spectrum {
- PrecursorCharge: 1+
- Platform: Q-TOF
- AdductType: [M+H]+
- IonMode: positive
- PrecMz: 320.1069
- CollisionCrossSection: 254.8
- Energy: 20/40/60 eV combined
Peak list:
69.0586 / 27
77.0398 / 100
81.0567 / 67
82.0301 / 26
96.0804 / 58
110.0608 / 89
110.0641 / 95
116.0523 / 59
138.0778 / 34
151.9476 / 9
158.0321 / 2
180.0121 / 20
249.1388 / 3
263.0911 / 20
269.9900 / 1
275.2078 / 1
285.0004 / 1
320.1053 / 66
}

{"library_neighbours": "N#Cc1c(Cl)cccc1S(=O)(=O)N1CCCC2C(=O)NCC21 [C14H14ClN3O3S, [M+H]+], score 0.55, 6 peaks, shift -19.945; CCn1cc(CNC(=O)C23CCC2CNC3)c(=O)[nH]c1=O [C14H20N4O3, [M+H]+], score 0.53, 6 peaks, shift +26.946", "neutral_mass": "319.0991", "formula": "C15H17N3O3S", "precursor_ion": "C15H18N3O3S+", "smiles": "S(=O)(=O)(c1ccc(C#N)c(C)c1)N1CCCC2C(=O)NCC21"}
